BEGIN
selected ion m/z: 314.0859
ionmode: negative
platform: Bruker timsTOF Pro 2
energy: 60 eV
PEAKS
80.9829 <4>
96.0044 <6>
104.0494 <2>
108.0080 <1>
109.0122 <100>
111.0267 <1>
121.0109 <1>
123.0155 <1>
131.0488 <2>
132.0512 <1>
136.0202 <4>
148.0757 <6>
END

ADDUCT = [M-H]-
FORMULA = C17H17NO3S
GROUPS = carboxylic acid; amide; benzene ring; thiophene
SMILES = O=C(O)c1ccc(CCC(=O)N2CCc3sccc3C2)cc1
